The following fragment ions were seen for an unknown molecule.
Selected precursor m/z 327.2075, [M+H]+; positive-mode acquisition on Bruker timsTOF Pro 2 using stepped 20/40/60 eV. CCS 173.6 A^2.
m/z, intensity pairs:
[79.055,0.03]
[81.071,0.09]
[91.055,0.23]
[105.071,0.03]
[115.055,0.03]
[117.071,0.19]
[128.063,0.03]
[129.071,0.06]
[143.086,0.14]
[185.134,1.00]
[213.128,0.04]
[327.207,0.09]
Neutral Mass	326.1994
Precursor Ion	C20H27N2O2+
Fragments	185.134 C14H17+; 117.071 C9H9+; 91.055 C7H7+
Diagnostic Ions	91.055 = benzyl/tropylium
Formula	C20H26N2O2
Rdbe	9
Groups	amide, benzene ring, pyrrolidine
Smiles	c1cccc(CC2(C(=O)N3CCC(C(N)=O)C3)CC3CCC2C3)c1
